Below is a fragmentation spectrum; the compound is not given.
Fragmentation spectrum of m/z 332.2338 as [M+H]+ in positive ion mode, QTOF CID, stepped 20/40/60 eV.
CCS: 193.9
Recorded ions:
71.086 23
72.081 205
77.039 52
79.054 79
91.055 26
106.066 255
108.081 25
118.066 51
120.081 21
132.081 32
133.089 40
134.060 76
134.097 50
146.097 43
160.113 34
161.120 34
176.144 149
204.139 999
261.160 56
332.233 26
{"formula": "C19H29N3O2", "smiles": "Cc1c(NC(C)C(C)C)cccc1C(=O)NCC(=O)N1CCCC1"}
